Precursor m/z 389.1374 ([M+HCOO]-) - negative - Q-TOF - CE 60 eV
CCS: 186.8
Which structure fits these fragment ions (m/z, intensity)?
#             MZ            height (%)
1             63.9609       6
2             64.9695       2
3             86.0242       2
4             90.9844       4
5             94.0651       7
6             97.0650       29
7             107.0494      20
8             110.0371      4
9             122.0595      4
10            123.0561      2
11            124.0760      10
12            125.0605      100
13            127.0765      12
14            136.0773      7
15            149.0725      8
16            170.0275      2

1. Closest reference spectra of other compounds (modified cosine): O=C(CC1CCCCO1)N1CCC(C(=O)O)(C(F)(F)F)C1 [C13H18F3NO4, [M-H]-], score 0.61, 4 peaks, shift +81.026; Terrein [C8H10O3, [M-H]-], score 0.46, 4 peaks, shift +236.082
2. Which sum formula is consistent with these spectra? C15H24N2O5S
3. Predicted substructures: amide; sulfone; alcohol
4. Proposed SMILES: CNC(=O)C1CCS(=O)(=O)C12CN(C(=O)C1(O)CC(C)(C)C1)C2
